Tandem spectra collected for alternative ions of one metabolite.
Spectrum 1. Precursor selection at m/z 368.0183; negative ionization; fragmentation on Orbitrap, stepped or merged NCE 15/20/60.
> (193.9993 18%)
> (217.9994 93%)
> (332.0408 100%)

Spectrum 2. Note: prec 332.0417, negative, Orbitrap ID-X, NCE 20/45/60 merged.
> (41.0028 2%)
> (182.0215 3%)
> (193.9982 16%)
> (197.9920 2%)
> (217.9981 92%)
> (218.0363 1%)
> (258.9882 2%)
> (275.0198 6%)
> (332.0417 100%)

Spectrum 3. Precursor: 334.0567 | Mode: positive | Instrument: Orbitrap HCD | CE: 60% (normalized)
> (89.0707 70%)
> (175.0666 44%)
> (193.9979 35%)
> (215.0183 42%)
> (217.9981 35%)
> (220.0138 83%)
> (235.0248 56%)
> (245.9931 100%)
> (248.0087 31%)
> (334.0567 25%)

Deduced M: 333.0489 from 368.0183 as [M+Cl]-, 333.0490 from 332.0417 as [M-H]-, 333.0494 from 334.0567 as [M+H]+.
{"formula": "C13H11ClF3N3O2", "fragments": "from the [M+H]+ precursor, 193.9979 C7H4ClF3N+", "smiles": "Cn1c(Nc2ccc(Cl)c(C(F)(F)F)c2)cc(=O)n(C)c1=O"}
